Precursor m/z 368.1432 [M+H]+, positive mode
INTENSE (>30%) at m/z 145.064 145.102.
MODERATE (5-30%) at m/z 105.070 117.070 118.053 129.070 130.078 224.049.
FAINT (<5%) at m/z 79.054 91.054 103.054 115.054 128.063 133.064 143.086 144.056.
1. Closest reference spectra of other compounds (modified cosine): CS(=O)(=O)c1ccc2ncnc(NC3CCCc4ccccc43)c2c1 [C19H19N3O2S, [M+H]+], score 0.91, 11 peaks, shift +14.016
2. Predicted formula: C20H21N3O2S
3. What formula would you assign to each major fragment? 224.049 C9H10N3O2S+, 145.102 C11H13+, 143.086 C11H11+, 130.078 C10H10+, 129.070 C10H9+, 117.070 C9H9+, 115.054 C9H7+, 105.070 C8H9+
4. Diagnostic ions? 91.054 = benzyl/tropylium
5. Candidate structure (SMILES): Cc1ccc2c(c1)C(Nc1ncnc3ccc(S(C)(=O)=O)cc13)CCC2
6. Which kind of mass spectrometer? Bruker timsTOF Pro 2
7. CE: 60 eV
8. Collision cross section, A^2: 193.8
